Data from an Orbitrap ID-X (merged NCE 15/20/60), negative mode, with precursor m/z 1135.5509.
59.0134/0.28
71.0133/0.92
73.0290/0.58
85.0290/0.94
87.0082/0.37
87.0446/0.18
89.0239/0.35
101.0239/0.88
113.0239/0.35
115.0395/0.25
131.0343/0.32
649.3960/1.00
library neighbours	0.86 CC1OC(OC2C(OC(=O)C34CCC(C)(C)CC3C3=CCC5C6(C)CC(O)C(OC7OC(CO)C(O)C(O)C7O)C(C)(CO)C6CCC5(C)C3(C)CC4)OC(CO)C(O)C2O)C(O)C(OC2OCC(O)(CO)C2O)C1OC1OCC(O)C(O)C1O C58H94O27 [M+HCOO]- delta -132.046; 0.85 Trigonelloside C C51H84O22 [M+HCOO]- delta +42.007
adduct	[M+HCOO]-
formula	C53H86O23
precursor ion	C54H87O25-
fragments	101.0239 C4H5O3-; 87.0082 C3H3O3-; 85.0290 C4H5O2-; 73.0290 C3H5O2-; 71.0133 C3H3O2-
smiles	CC1OC(OC2C(OC(=O)C34CCC(C)(C)CC3C3=CCC5C6(C)CC(O)C(OC7OC(CO)C(O)C(O)C7O)C(C)(CO)C6CCC5(C)C3(C)CC4)OC(CO)C(O)C2O)C(O)C(O)C1OC1OCC(O)C(O)C1O
name	Polygalasaponin F
